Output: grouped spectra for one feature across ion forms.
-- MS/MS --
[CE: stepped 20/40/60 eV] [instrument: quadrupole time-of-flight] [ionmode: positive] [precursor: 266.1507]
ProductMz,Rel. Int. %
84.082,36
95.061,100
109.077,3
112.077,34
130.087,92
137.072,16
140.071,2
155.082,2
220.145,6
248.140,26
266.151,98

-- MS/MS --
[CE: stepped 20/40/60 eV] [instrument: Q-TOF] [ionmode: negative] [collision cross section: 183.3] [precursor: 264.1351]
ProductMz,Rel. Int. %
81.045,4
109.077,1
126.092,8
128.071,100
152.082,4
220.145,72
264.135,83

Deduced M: 265.1434 from 266.1507 as [M+H]+; 265.1424 from 264.1351 as [M-H]-.
{"formula": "C13H19N3O3", "fragments": "from the [M+H]+ precursor, 248.140 C13H18N3O2+, 130.087 C6H12NO2+, 112.077 C6H10NO+, 95.061 C5H7N2+, 84.082 C5H10N+", "smiles": "N1(C(=O)CCc2cnn(C)c2)CCCC(C(=O)O)C1"}
